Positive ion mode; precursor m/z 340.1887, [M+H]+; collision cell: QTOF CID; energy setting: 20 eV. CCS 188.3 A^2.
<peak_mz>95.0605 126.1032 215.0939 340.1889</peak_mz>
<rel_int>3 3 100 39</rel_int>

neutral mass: 339.1808
candidate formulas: C17H21N7O (+2.0 ppm), C22H23F2N (+4.6 ppm), C14H25N7OS (-8.0 ppm), C14H31ClN3O2P (-8.3 ppm); 34 CHNOPSFCl formulas within 10 ppm
formula: C17H21N7O
fragments: 215.0939 C11H11N4O+, 126.1032 C6H12N3+
groups: urea, pyridine, pyrazole
smiles: Cc1cc(C)n(-c2ccc(NC(=O)N(C)Cc3cnn(C)c3)cn2)n1
